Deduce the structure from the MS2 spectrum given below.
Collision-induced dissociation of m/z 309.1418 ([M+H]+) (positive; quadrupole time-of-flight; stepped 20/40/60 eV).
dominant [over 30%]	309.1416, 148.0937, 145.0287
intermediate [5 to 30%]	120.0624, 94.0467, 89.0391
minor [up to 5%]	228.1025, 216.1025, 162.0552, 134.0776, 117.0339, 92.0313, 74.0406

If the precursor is [M+H]+, then M = 309.1418 - 1.0073 = 308.1345 Da.
For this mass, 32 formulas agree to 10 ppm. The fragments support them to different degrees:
C11H16N8O3 0.0 ppm, 59%
C7H20F3N6O2P +2.5 ppm, 90%
C16H18F2N2O2 +2.9 ppm, 98%
Going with C16H18F2N2O2 here - most fragments fit it, +2.9 ppm off, RDBE 8.
Peak-by-peak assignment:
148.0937 C7H12F2N+, loss of C9H7NO2
145.0287 C9H5O2+, loss of C7H14F2N2
120.0624 C5H8F2N+, loss of C11H11NO2
117.0339 C8H5O+, loss of C8H14F2N2O
94.0467 C3H6F2N+, loss of C13H13NO2
92.0313 C3H4F2N+, loss of C13H15NO2
89.0391 C7H5+, loss of C9H14F2N2O2
Structural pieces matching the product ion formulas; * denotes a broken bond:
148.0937 *CC1CCCN1CC(F)F
145.0287 *C(=O)c1coc2ccccc12
120.0624 *CCCN(*)CC(F)F
117.0339 *c1coc2ccccc12
Compound: O=C(NCC1CCCN1CC(F)F)c1coc2ccccc12; Formula: C16H18F2N2O2
